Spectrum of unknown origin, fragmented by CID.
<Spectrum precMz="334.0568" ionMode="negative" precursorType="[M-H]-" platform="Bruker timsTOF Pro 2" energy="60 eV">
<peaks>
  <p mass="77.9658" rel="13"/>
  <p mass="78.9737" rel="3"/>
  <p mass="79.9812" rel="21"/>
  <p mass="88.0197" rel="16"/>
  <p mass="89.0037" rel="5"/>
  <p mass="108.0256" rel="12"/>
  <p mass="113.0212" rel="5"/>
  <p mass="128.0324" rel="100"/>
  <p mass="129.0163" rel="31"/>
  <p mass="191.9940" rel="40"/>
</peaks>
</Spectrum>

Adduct [M-H]- -> M = 334.0568 + 1.0073 = 335.0641 Da
Formula: C13H15F2NO5S, +0.5 ppm, RDBE 6 (one of 84 candidates at 10 ppm).
How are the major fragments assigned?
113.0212 C6H3F2-, loss of C7H11NO5S
79.9812 H2NO2S-, loss of C13H12F2O3
78.9737 HNO2S-, loss of C13H13F2O3
77.9658 NO2S-, loss of C13H14F2O3
Structural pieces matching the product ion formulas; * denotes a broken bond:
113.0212 *c1ccc(F)c(F)c1
79.9812 *NS(*)(=O)=O
78.9737 *NS(*)(=O)=O
77.9658 *NS(*)(=O)=O
Identification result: 2-[4-(3,4-difluorobenzenesulfonamido)oxan-4-yl]acetic acid (C13H15F2NO5S) with SMILES O=C(O)CC1(NS(=O)(=O)c2ccc(F)c(F)c2)CCOCC1.
